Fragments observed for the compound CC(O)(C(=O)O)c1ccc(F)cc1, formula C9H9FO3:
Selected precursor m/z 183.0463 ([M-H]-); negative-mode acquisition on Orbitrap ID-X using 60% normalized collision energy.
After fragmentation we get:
41.0028 69 C2HO-
43.0185 3 C2H3O-
75.0235 13 C6H3-
93.0340 6
95.0297 100 C6H4F-
111.0246 5
117.0340 27 C8H5O-
137.0402 34 C8H6FO-
139.0196 4 C7H4FO2-
